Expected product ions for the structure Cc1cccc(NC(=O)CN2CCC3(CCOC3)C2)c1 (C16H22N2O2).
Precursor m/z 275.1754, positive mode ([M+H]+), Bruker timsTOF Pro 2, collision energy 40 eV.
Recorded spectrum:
69.071 25 C5H9+
79.055 46 C6H7+
97.065 999 C6H9O+
108.083 32 C7H10N+
110.096 72 C7H12N+
122.097 36 C8H12N+
140.108 998 C8H14NO+
